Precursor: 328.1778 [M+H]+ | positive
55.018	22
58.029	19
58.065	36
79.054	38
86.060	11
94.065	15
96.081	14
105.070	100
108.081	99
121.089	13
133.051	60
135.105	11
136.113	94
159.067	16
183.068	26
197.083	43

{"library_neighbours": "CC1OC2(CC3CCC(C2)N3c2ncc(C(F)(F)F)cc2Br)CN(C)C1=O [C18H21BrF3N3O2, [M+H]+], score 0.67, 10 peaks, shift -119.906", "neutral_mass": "327.1695", "candidate_formulas": "C12H24F3N5S (+0.2 ppm), C14H30FNO2S2 (+1.0 ppm), C17H21N5O2 (+3.1 ppm), C11H23F2N5O4 (-3.9 ppm), C9H26ClN9S (-4.6 ppm); 14 CHNOPSFCl formulas within 5 ppm", "formula": "C17H21N5O2", "fragments": "197.083 C11H9N4+, 136.113 C9H14N+, 133.051 C6H5N4+, 108.081 C7H10N+, 105.070 C8H9+", "groups": "lactam; nitrile; piperidine; morpholine; pyrrolidine", "smiles": "CC1OC2(CC3CCC(C2)N3c2nccnc2C#N)CN(C)C1=O", "instrument": "Orbitrap ID-X", "collision_energy": "60% (normalized)"}
